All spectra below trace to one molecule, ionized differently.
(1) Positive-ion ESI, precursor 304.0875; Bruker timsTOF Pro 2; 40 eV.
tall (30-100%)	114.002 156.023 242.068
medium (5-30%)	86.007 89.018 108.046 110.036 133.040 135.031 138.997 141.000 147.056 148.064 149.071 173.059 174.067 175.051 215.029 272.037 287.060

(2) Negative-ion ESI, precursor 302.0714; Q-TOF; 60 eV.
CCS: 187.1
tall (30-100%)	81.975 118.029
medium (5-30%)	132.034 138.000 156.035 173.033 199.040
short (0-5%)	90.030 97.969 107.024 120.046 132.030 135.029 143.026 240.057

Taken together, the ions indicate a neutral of 303.0802 from 304.0875 as [M+H]+; 303.0787 from 302.0714 as [M-H]-.
{"formula": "C13H13N5O2S", "fragments": "from the [M+H]+ precursor, 242.068 C11H8N5O2+; 175.051 C9H7N2O2+; 147.056 C8H7N2O+; 135.031 C5H3N4O+; 133.040 C7H5N2O+", "smiles": "COc1ccc(-c2noc(-c3c(SC)n[nH]c3N)n2)cc1"}
